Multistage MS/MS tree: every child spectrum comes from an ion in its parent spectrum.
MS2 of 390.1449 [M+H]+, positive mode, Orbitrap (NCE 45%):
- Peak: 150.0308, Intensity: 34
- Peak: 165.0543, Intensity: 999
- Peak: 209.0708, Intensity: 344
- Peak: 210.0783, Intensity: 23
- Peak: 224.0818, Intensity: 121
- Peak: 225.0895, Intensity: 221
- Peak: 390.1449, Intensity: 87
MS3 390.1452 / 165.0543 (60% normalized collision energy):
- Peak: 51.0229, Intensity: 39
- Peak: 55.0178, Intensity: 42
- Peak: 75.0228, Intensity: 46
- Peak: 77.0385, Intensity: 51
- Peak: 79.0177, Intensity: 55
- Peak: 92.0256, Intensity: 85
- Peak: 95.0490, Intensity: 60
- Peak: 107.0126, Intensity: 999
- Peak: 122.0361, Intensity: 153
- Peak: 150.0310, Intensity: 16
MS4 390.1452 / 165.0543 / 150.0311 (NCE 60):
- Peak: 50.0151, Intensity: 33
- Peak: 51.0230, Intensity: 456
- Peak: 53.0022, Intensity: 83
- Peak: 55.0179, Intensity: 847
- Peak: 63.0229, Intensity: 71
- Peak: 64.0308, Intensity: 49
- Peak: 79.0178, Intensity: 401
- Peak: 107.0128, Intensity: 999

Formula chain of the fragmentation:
C22H20N3O4+, minus C13H11N3O gives C9H9O3+, minus CH3 gives C8H6O3+
Which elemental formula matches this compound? C22H19N3O4. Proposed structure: COc1cccc(OC)c1C(=O)NCc1ccc(-c2nc3ncccc3o2)cc1.
